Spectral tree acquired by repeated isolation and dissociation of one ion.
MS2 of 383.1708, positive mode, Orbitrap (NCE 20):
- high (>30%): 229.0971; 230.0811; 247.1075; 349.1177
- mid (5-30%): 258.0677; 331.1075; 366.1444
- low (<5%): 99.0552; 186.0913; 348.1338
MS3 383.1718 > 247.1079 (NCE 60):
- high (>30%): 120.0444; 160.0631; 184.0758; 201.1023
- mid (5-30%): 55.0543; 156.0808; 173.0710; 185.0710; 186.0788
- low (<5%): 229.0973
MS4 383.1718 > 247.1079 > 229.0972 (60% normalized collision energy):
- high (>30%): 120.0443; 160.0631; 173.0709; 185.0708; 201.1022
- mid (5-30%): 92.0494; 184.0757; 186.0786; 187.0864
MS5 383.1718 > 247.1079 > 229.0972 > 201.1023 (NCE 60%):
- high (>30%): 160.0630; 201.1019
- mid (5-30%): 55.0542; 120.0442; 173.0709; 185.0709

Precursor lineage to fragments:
C20H23N4O4+ -(C7H8N2O)-> C13H15N2O3+ -(H2O)-> C13H13N2O2+ -(CO)-> C12H13N2O+
Adduct: [M+H]+
Formula: C20H22N4O4
Name: N,N'-bis(2-carbamoylphenyl)hexanediamide
Smiles: C(=O)(CCCCC(=O)Nc1ccccc1C(N)=O)Nc1ccccc1C(N)=O
